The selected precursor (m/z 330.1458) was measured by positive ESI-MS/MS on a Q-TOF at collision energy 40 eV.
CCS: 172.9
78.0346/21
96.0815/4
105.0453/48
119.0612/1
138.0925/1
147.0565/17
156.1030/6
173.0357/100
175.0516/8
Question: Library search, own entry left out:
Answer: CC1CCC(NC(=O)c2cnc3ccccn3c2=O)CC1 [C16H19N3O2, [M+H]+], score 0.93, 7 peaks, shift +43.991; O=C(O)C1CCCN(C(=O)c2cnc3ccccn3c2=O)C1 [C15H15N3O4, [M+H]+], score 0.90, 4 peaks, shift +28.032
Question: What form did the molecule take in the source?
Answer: [M+H]+
Question: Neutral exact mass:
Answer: 329.1376
Question: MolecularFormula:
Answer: C17H19N3O4
Question: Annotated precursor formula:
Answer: C17H20N3O4+
Question: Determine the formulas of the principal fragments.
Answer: 175.0516 C9H7N2O2+; 173.0357 C9H5N2O2+; 156.1030 C8H14NO2+; 147.0565 C8H7N2O+; 78.0346 C5H4N+
Question: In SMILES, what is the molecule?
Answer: O=C(O)CCC1CCCN(C(=O)c2cnc3ccccn3c2=O)C1
